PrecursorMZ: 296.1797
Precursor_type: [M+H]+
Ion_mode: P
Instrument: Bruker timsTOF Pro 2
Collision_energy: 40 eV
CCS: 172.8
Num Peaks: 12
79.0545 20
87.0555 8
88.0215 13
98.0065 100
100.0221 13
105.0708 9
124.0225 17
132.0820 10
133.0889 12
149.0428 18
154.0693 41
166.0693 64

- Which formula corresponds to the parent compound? C15H25N3OS
- Main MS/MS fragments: 166.0693 C9H12NS+, 154.0693 C8H12NS+, 98.0065 C4H4NS+
- Structure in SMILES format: CC(C)(C)N(CC(N)=O)Cc1cnc(C2CCCC2)s1
